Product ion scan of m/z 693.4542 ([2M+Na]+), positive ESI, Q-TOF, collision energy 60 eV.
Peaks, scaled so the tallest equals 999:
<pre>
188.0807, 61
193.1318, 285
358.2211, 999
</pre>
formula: C17H29N5O2
groups: tertiary amine, urea, morpholine, pyrrolidine, pyrazole
smiles: n1cc(NC(=O)N2CCC(CN3CCOCC3)C2)cn1C(C)(C)C
